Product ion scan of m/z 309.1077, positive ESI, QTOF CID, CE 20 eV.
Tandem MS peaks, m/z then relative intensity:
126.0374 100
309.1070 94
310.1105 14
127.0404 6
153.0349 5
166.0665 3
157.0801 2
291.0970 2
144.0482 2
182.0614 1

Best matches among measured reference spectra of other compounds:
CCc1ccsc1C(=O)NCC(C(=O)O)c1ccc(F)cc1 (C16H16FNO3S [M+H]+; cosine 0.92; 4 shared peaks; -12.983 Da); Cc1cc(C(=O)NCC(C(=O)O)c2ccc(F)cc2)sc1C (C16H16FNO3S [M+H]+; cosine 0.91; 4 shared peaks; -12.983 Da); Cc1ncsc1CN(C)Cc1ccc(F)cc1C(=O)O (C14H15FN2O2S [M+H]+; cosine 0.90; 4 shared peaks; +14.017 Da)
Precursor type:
[M+H]+
Formula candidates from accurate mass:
C23H13F (+1.0 ppm), C15H17FN2O2S (+3.1 ppm), C14H19ClF2O3 (+4.4 ppm), C8H20ClF2N4O2P (+7.7 ppm); 55 CHNOPSFCl formulas within 10 ppm
MolecularFormula:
C15H17FN2O2S
What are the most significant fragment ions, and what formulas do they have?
153.0349 C8H6FO2+, 126.0374 C6H8NS+
Putative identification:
2-({[(2-ethyl-1,3-thiazol-4-yl)methyl](methyl)amino}methyl)-5-fluorobenzoic acid
Best-matching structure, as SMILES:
CCc1nc(CN(C)Cc2ccc(F)cc2C(=O)O)cs1
